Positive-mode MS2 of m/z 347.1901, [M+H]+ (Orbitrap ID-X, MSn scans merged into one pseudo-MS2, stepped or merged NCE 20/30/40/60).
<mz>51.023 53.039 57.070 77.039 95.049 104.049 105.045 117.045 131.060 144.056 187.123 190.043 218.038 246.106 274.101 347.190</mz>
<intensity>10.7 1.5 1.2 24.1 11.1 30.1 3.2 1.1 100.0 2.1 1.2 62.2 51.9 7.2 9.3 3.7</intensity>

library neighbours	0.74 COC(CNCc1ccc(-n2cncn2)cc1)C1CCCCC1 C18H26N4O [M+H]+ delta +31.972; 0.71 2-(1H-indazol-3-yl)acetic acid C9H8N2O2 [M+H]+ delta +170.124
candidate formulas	C18H32ClO2P (-0.1 ppm), C18H26N4OS (+0.3 ppm), C13H29F2N2O4P (-1.4 ppm), C13H21F3N8 (-3.8 ppm); 22 CHNOPSFCl formulas within 5 ppm
formula	C18H26N4OS
precursor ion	C18H27N4OS+
diagnostic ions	77.039 = phenyl
smiles	CCCCNc1nc(SCC(=O)NC(C)CC)nc2ccccc12
